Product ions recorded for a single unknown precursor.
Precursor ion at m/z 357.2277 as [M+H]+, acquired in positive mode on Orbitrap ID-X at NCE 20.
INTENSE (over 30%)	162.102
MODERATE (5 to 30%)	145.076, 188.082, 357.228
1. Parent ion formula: C20H29N4O2+
2. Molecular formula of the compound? C20H28N4O2
3. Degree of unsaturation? 9
4. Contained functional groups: urea; pyridine; imidazole
5. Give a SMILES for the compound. Cc1ccc2nc(CNC(=O)NC3CCC4(CCOCC4)CC3)cn2c1
